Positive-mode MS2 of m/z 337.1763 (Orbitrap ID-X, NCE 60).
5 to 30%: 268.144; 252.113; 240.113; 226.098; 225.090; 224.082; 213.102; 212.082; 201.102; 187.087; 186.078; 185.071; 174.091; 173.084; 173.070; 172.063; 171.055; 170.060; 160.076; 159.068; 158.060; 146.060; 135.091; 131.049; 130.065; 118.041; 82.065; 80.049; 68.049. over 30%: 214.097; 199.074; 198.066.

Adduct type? [M+H]+
Formula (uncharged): C18H20N6O
Major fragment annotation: 252.113 C15H14N3O+, 224.082 C13H10N3O+, 214.097 C12H12N3O+, 198.066 C11H8N3O+, 187.087 C11H11N2O+, 185.071 C11H9N2O+, 171.055 C10H7N2O+, 68.049 C4H6N+
What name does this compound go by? 3-(2-methoxyphenyl)-6-[4-(1H-1,2,3-triazol-1-yl)piperidin-1-yl]pyridazine
Output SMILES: c1cnnn1C1CCN(c2ccc(-c3ccccc3OC)nn2)CC1
